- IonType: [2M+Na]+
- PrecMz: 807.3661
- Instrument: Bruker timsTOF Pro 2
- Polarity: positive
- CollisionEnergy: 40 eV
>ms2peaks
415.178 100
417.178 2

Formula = C19H28N4O3S
